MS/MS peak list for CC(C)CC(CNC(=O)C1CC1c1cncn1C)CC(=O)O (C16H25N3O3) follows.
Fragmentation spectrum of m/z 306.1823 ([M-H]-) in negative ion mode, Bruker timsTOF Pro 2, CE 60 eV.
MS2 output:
strong (>30%): 81.0460 [C4H5N2-] 105.0455 [C6H5N2-] 106.0533 [C6H6N2-]
medium (5-30%): 80.0503 [C5H6N-] 93.0455 [C5H5N2-] 117.0445 [C7H5N2-] 119.0604 [C7H7N2-] 147.0560 [C8H7N2O-]
